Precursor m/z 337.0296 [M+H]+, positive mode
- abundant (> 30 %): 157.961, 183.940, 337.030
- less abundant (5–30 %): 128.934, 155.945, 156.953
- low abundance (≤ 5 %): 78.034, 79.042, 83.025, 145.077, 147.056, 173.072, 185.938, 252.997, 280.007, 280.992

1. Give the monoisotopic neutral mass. 336.0222
2. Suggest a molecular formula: C13H13BrN4O2
3. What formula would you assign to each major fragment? 183.940 C6H3BrNO+; 173.072 C10H9N2O+; 157.961 C5H5BrN+; 156.953 C5H4BrN+; 155.945 C5H3BrN+; 79.042 C5H5N+
4. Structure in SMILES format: Cc1noc(C2CCN(C(=O)c3ccncc3Br)C2)n1
5. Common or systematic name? 3-bromo-4-[3-(3-methyl-1,2,4-oxadiazol-5-yl)pyrrolidine-1-carbonyl]pyridine
6. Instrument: Bruker timsTOF Pro 2
7. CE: stepped 20/40/60 eV
8. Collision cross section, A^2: 170.0
